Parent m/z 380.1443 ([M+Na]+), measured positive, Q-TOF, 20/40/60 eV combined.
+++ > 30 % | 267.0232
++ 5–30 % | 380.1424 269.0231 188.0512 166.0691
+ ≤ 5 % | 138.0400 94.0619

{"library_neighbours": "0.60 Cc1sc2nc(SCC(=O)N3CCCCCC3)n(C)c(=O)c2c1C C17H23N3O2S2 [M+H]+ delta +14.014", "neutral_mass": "357.1545", "candidate_formulas": "C18H22F3NO3 (-0.3 ppm), C16H27N3O2S2 (+1.7 ppm), C12H23F3N5O2P (+2.6 ppm), C16H21F6NO (+6.6 ppm); 61 CHNOPSFCl formulas within 10 ppm", "formula": "C16H27N3O2S2", "smiles": "Cc1csc(C2(NS(=O)(=O)N(C)C3CCCCC3)CCCC2)n1"}
